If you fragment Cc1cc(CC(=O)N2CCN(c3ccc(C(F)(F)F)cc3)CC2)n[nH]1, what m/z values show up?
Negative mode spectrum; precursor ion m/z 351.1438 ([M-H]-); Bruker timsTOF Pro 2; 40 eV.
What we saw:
93.0463 | 36 (C5H5N2-)
95.0622 | 9
121.0405 | 100 (C6H5N2O-)
145.0271 | 2 (C7H4F3-)
160.0382 | 20 (C7H5F3N-)
166.0465 | 3 (C9H6F2N-)
167.0555 | 8
186.0529 | 5 (C9H7F3N-)
189.0828 | 11 (C11H10FN2-)
219.0735 | 17 (C12H9F2N2-)
229.0958 | 30 (C11H12F3N2-)
239.0811 | 4 (C12H10F3N2-)
Collision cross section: 181.1
